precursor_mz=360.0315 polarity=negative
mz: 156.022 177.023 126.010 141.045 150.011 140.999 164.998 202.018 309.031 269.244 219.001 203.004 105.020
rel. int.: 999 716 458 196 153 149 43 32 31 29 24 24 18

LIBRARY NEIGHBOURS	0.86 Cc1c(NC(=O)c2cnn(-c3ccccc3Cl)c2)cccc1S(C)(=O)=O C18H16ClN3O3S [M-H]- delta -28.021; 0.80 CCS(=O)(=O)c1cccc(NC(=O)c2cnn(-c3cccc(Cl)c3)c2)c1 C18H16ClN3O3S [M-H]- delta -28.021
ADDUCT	[M-H]-
CANDIDATE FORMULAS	C17H13Cl2N3O2 (+0.8 ppm), C8H17ClF4N3O2PS (-4.4 ppm), C21H7N5S (-9.5 ppm); 143 CHNOPSFCl formulas within 10 ppm
FORMULA	C17H13Cl2N3O2
PRECURSOR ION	C17H12Cl2N3O2-
GROUPS	amide, methoxy, benzene ring, pyrazole, aryl chloride
SMILES	COc1ccc(Cl)c(NC(=O)c2cnn(-c3cccc(Cl)c3)c2)c1
NAME	N-(2-chloro-5-methoxyphenyl)-1-(3-chlorophenyl)-1H-pyrazole-4-carboxamide
INSTRUMENT	Bruker timsTOF Pro 2
COLLISION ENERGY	40 eV
CCS	206.5
